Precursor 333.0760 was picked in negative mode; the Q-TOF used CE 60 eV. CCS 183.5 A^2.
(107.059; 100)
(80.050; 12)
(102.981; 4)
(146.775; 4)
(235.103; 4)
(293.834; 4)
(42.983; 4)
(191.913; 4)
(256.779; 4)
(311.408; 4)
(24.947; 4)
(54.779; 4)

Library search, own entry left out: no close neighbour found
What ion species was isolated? [M-H]-
Formula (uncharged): C15H15ClN4O3
Which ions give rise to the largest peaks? 80.050 C5H6N-
For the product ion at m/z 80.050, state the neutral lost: C10H8ClN3O3
What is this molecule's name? 1-[1-(2-chlorophenyl)-5-methyl-1H-1,2,3-triazole-4-carbonyl]pyrrolidine-3-carboxylic acid
Annotated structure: Cc1c(C(=O)N2CCC(C(=O)O)C2)nnn1-c1ccccc1Cl
